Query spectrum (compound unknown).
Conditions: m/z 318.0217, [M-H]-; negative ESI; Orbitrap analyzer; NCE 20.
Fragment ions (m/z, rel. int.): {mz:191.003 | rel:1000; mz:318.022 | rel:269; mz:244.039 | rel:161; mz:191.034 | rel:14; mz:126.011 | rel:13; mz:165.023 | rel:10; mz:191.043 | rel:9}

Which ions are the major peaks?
191.003 C7H3N4OS-
Empirical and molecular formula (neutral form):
C13H10ClN5OS
What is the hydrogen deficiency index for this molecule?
11
Give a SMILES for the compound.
O=C(CSc1ncnc2nc[nH]c12)Nc1ccccc1Cl
